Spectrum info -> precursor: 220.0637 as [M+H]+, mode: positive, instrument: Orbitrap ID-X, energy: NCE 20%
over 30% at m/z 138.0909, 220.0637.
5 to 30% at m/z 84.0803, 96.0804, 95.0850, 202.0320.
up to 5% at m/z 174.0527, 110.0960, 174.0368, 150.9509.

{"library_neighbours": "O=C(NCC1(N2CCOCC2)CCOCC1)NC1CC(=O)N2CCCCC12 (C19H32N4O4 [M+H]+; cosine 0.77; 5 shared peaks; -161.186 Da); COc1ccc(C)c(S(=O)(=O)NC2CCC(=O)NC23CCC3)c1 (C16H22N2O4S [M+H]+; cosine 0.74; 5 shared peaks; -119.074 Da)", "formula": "C8H13NO4S", "precursor_ion": "C8H14NO4S+", "smiles": "CC12CCCN1S(=O)(=O)C(C(=O)O)C2"}
